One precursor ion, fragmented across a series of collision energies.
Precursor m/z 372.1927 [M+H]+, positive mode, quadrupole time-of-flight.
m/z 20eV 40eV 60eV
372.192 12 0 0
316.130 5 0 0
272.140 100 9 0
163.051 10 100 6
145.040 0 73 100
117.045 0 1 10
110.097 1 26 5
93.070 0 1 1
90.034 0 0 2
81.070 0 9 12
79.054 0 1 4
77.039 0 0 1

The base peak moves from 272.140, C15H18N3O2+, at the lowest energy to 145.040, C8H5N2O+, at the highest.
1. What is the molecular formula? C20H25N3O4
2. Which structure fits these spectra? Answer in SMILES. CC(C)(C)OC(=O)N1CC2CCC(OC(=O)c3cn4ccccc4n3)C2C1
